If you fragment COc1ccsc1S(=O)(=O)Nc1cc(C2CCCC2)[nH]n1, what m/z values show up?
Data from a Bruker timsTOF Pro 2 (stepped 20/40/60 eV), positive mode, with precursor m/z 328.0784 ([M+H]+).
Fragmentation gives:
79.054|49; 80.050|109; 85.011|141 (C4H5S+)
93.057|104 (C6H7N+); 98.990|85 (C4H3OS+); 101.006|97 (C4H5OS+)
110.072|353 (C5H8N3+); 114.014|158 (C3H4N3S+); 122.071|56 (C6H8N3+)
129.001|98; 150.103|456 (C8H12N3+); 151.110|410
176.968|427 (C5H5O3S2+); 178.964|49; 214.065|109 (C8H12N3O2S+)
328.079|1000 (C13H18N3O3S2+)
CCS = 175.4
